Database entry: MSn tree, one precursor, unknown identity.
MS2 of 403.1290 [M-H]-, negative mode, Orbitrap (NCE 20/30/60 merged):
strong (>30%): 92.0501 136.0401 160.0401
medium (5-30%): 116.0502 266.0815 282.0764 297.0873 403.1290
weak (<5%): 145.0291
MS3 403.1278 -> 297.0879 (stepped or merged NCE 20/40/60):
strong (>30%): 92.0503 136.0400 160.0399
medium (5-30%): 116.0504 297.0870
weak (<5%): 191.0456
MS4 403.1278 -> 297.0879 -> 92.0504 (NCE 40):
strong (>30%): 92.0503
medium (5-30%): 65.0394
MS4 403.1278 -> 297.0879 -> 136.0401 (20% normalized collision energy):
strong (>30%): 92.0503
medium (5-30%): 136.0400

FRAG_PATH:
C23H19N2O5- -(C7H6O)-> C16H13N2O4- -(C10H7NO4)-> C6H6N-
C23H19N2O5- -(C7H6O)-> C16H13N2O4- -(C9H7NO2)-> C7H6NO2-
Suggest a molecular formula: C23H20N2O5
Inferred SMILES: O=C(O)c1ccc(NC(=O)C(Cc2ccc(O)cc2)NC(=O)c2ccccc2)cc1
So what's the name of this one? bentiromide
